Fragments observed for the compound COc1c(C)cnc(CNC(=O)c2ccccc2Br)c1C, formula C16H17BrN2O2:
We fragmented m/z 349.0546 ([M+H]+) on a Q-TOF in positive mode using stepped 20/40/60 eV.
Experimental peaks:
76.031;4 <C6H4+> | 77.039;10 <C6H5+> | 91.055;5 <C7H7+> | 93.070;11
120.081;30 <C8H10N+> | 150.092;47 <C9H12NO+> | 154.949;56 <C6H4Br+> | 182.945;100 <C7H4BrO+>
331.045;9 <C16H16BrN2O+> | 349.055;95 <C16H18BrN2O2+>
